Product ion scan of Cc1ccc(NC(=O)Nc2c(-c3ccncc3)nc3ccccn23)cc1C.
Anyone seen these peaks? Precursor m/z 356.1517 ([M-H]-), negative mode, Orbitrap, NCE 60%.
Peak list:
mz,intensity
235.0626,34
209.0834,6
120.0815,100
